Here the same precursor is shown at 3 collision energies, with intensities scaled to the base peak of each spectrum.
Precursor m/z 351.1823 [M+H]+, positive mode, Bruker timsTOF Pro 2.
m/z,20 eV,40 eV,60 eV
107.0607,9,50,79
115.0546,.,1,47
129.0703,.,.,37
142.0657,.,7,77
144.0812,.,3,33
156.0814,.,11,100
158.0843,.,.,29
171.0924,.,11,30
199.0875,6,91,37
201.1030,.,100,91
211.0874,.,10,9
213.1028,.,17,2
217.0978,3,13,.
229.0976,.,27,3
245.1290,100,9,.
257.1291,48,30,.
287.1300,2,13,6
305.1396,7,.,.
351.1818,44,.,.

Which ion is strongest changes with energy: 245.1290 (C14H17N2O2+) at the low end, 156.0814 (C11H10N+) at the high end.
{"fragments": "287.1300 C18H15N4+; 257.1291 C15H17N2O2+; 245.1290 C14H17N2O2+; 229.0976 C13H13N2O2+; 217.0978 C12H13N2O2+; 213.1028 C13H13N2O+; 201.1030 C12H13N2O+; 199.0875 C12H11N2O+", "formula": "C20H22N4O2", "smiles": "CCOC(=O)c1c(N(C)CCc2cnccn2)nc2ccccc2c1C"}
